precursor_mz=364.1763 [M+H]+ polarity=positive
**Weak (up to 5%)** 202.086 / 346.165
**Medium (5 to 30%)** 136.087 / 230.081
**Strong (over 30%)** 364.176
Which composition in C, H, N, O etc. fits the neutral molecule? C20H21N5O2. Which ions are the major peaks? 136.087 C7H10N3+. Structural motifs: amide; benzene ring; pyridine. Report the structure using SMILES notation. n1nc2n(c1C)CC(NC(=O)c1ccc(Oc3cccc(C)c3)cn1)CC2. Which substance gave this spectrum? N-{3-methyl-5H,6H,7H,8H-[1,2,4]triazolo[4,3-a]pyridin-6-yl}-5-(3-methylphenoxy)pyridine-2-carboxamide. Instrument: Orbitrap ID-X. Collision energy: NCE 20.
